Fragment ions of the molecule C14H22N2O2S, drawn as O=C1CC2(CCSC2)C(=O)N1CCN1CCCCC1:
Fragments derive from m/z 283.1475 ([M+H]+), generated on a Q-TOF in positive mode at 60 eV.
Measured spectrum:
Major (over 30%):
99.0268 [C5H7S+]
Moderate (5 to 30%):
170.0642 [C8H12NOS+] 136.0764 [C8H10NO+] 127.0219 [C6H7OS+] 108.0813 [C7H10N+] 85.0116 [C4H5S+]
Minor (up to 5%):
198.0595 [C9H12NO2S+] 152.0715 [C8H10NO2+] 124.0760 [C7H10NO+] 122.0607 [C7H8NO+] 112.1129 [C7H14N+] 110.0609 [C6H8NO+] 97.0111 [C5H5S+] 93.0578 [C6H7N+] 86.0607 [C4H8NO+] 65.0395 [C5H5+]
CCS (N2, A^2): 167.2
